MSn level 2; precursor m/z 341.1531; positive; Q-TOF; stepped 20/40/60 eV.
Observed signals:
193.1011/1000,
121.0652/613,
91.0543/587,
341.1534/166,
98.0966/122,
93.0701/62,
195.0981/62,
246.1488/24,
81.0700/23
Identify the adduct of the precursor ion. [M+H]+
Composition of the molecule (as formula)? C16H24N2O4S
Substructure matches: amide, methoxy, sulfonamide, benzene ring, piperidine
SMILES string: C1CCCC(CNS(C)(=O)=O)N1C(=O)Cc1ccccc1OC
